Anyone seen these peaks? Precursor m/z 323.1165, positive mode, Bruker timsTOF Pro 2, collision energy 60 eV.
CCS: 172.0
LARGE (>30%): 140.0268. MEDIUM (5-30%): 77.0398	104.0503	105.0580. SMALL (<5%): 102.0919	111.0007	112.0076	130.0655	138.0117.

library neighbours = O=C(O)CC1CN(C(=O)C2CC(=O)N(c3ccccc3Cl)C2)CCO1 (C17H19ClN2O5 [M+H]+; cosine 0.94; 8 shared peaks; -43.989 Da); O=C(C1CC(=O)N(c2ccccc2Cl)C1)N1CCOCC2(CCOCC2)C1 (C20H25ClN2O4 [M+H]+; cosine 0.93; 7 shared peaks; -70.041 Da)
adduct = [M+H]+
formula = C16H19ClN2O3
fragments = 140.0268 C7H7ClN+; 105.0580 C7H7N+; 77.0398 C6H5+
diagnostic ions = 77.0398 = phenyl
smiles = O=C(C1CC(=O)N(c2ccccc2Cl)C1)N1CCCOCC1
